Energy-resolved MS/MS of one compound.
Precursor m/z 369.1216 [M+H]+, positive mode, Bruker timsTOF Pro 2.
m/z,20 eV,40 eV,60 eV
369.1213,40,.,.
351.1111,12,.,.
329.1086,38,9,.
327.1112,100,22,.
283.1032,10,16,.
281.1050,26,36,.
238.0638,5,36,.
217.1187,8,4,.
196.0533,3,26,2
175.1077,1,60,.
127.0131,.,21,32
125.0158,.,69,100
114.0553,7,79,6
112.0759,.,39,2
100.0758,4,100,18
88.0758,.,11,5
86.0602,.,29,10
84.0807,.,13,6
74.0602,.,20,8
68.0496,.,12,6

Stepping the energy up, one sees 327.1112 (C15H20ClN2O4+) lose its lead to 125.0158 (C7H6Cl+).
Exercise: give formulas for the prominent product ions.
351.1111 C17H20ClN2O4+; 327.1112 C15H20ClN2O4+; 281.1050 C14H18ClN2O2+; 238.0638 C12H13ClNO2+; 196.0533 C10H11ClNO+; 175.1077 C7H15N2O3+; 125.0158 C7H6Cl+; 114.0553 C5H8NO2+
Which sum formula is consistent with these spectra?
C17H21ClN2O5
Structure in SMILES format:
CC(=O)N(CC(=O)O)CC1CN(C(=O)Cc2cccc(Cl)c2)CCO1
